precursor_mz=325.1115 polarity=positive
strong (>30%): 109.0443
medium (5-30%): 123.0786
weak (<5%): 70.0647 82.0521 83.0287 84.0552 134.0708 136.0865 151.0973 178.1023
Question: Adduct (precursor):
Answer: [M+H]+
Question: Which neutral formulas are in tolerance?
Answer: C17H16N4OS (-0.8 ppm), C18H22Cl2O (-1.7 ppm), C13H22Cl2F4 (+2.3 ppm), C14H22F2O2S2 (+4.0 ppm), C14H17FN4O2S (-4.3 ppm); 31 CHNOPSFCl formulas within 5 ppm
Question: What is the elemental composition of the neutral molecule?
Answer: C14H17FN4O2S
Question: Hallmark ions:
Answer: 109.0443 = fluorobenzyl; 70.0647 = pyrrolinium (proline/pyrrolidine immonium)
Question: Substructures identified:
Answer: sulfonamide; benzene ring; pyrrolidine; aryl fluoride
Question: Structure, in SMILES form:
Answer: Cc1nc(C2CCCN2S(=O)(=O)Cc2cccc(F)c2)n[nH]1
Question: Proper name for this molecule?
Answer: 3-{1-[(3-FLUOROPHENYL)METHANESULFONYL]PYRROLIDIN-2-YL}-5-METHYL-4H-1,2,4-TRIAZOLE
Question: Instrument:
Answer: Orbitrap ID-X
Question: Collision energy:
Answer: NCE 60
